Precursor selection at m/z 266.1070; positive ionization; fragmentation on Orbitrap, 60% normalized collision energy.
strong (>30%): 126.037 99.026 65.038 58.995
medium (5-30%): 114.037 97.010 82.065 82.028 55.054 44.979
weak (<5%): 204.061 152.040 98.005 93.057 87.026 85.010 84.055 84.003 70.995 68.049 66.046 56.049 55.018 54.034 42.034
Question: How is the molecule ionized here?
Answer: [M+H]+
Question: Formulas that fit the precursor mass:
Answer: C11H15N5OS (0.0 ppm), C12H21Cl2NO (-1.1 ppm), C9H17FN3O3P (+2.1 ppm), C8H13F2N5O3 (+4.1 ppm), C8H16FN5O2S (-4.3 ppm); 8 CHNOPSFCl formulas within 5 ppm
Question: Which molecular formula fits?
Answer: C11H15N5OS
Question: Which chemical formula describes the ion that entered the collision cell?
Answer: C11H16N5OS+
Question: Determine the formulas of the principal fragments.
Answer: 126.037 C6H8NS+; 114.037 C5H8NS+; 97.010 C5H5S+; 84.055 C3H6N3+; 56.049 C3H6N+
Question: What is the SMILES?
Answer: CCc1cnc(CN(C)C(=O)c2cnnn2C)s1
